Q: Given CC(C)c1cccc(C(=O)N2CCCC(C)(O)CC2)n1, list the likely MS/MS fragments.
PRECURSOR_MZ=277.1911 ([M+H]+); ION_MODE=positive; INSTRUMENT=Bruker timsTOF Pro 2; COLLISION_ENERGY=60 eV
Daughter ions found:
77.040 95
79.055 11 C6H7+
80.050 11 C5H6N+
80.063 2 C6H8+
91.055 100 C7H7+
92.050 14 C6H6N+
93.071 93 C7H9+
103.055 23 C8H7+
104.050 3 C7H6N+
105.058 12 C7H7N+
118.066 11 C8H8N+
119.073 7 C8H9N+
120.082 50 C8H10N+
CCS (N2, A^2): 164.0
